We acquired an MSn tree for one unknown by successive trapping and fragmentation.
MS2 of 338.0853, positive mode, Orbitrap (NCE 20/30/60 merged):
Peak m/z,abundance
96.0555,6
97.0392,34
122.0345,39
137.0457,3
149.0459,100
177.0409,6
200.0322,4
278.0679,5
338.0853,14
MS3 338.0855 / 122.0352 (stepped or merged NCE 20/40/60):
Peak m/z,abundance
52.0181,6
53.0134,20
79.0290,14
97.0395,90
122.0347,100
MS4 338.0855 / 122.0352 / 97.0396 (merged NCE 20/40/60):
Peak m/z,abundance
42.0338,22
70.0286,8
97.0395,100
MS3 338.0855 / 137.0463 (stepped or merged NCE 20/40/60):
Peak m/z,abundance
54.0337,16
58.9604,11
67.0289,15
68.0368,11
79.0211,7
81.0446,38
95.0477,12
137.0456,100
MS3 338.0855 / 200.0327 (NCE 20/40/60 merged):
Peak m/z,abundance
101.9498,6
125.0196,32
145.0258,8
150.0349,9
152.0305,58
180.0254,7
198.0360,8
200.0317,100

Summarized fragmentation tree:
C14H11F3N5O2+, minus C9H6F3NO gives C5H5N4O+
C14H11F3N5O2+, minus C5H6N4O gives C9H5F3NO+
1. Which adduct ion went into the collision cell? [M+H]+
2. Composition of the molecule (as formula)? C14H10F3N5O2
3. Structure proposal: FC(F)(F)c1ccccc1NC(=O)Cn1nc2ncccn2c1=O
